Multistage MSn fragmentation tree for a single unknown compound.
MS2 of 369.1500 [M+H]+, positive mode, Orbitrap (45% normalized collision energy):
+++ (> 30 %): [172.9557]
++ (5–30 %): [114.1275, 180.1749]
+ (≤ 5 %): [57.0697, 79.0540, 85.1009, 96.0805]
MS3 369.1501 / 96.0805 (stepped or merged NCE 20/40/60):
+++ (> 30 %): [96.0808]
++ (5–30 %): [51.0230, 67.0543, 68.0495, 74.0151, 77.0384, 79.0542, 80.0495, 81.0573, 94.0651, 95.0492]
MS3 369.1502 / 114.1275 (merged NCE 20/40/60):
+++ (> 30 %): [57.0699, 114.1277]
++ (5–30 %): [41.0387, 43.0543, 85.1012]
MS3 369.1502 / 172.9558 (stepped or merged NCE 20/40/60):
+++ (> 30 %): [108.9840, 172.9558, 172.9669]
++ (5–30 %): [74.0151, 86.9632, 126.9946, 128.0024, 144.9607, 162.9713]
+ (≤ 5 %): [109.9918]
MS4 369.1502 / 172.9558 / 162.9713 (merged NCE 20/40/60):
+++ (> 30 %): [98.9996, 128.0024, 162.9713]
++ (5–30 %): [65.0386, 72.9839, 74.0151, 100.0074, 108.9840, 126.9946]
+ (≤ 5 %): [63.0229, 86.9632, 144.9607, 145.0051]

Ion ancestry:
C19H27Cl2N2O+, minus C13H17Cl2NO gives C6H10N+
C19H27Cl2N2O+, minus C12H11Cl2NO gives C7H16N+
C19H27Cl2N2O+, minus C12H24N2 gives C7H3Cl2O+
Which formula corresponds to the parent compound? C19H26Cl2N2O. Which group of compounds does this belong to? Benzoic acids and derivatives. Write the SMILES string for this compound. CC(C)(C)CCN1CC2C(CNC(=O)c3cc(Cl)cc(Cl)c3)C2C1.
